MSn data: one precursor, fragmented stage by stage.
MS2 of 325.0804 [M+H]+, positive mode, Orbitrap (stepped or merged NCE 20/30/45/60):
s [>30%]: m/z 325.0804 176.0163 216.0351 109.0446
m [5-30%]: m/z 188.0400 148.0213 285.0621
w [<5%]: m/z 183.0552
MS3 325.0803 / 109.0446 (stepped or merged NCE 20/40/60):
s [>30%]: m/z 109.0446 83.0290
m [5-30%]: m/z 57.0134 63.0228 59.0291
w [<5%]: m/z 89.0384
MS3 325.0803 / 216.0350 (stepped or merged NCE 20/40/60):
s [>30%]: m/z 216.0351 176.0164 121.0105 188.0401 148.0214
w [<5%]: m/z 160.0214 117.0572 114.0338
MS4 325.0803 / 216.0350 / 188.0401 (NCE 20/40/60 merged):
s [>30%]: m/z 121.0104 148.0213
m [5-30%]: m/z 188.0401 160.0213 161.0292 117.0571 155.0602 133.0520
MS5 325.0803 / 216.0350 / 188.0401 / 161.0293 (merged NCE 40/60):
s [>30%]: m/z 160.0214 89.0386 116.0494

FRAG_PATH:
C18H14FN2OS+, minus C11H8N2OS gives C7H6F+
C18H14FN2OS+, minus C7H6F gives C11H8N2OS+, minus CO gives C10H8N2S+, minus CHN gives C9H7NS+
Formula	C18H13FN2OS
Smiles	N#CCSc1nccc2c(OCc3ccc(F)cc3)cccc12
